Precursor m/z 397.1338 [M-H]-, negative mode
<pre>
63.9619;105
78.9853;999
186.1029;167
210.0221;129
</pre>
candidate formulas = C20H22N4O3S (-0.5 ppm), C14H21F3N4O6 (-0.6 ppm), C15H28ClF4O3P (+2.5 ppm), C13H25ClFN6O3P (+3.1 ppm), C18H27N2O4PS (-4.6 ppm); 72 CHNOPSFCl formulas within 5 ppm
formula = C20H22N4O3S
fragments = 210.0221 C9H8NO3S-, 186.1029 C11H12N3-, 78.9853 CH3O2S-
groups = sulfone; urea; benzene ring; pyrazole
smiles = Cc1nn(C)c(NC(=O)Nc2ccc(CS(C)(=O)=O)cc2)c1-c1ccccc1
instrument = Orbitrap ID-X
collision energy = NCE 30%
